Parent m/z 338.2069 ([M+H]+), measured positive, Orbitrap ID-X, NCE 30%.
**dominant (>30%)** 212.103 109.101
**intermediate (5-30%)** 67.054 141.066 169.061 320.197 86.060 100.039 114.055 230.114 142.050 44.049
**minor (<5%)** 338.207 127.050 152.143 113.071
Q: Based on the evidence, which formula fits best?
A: C17H27N3O4
Q: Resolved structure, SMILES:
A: C1CCCCC2(C1)CN(C(=O)COCc1nc(CC)no1)CCO2
